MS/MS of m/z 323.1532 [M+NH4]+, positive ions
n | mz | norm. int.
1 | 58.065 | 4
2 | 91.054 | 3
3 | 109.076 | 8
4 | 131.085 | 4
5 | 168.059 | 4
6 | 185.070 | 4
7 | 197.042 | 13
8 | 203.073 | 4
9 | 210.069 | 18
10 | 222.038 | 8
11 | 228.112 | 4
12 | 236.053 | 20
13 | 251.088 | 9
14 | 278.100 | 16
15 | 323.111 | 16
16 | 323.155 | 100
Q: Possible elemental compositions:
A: C12H23ClF3NS (+0.6 ppm), C15H19N3O2S (-1.4 ppm), C12H17F2N3O4 (+2.2 ppm), C10H22F3N3S2 (-4.4 ppm); 22 CHNOPSFCl formulas within 5 ppm
Q: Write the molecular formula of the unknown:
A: C15H19N3O2S
Q: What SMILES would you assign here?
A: c1(S(=O)(=O)N2CCN(CC)CC2)cccc2cccnc12
Q: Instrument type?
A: Orbitrap ID-X
Q: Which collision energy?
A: stepped or merged NCE 20/45/60
